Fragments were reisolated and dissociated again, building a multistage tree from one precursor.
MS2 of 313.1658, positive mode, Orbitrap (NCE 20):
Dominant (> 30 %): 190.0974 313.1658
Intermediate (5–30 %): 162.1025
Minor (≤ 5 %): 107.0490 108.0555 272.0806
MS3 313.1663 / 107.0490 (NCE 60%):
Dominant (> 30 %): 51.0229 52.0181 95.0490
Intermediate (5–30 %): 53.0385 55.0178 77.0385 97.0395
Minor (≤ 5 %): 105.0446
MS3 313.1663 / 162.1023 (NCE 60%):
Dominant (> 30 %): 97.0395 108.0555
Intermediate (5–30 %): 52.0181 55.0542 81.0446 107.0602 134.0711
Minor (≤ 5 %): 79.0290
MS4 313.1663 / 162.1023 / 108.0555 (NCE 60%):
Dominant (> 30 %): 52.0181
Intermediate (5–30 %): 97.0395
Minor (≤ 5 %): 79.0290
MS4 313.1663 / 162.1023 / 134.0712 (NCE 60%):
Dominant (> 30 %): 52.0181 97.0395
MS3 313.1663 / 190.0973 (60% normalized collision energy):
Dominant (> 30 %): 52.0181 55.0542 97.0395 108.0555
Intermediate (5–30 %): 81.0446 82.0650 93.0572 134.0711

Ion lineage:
C17H21N4O2+, minus C10H14N4O gives C7H7O+
C17H21N4O2+, minus C8H9NO2 gives C9H12N3+, minus C4H6 gives C5H6N3+
C17H21N4O2+, minus C8H9NO2 gives C9H12N3+, minus C2H4 gives C7H8N3+
C17H21N4O2+, minus C7H9NO gives C10H12N3O+
1. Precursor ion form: [M+H]+
2. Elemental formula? C17H20N4O2
3. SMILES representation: O=C(NCc1cccc(O)c1)C1CCN(c2cnccn2)CC1
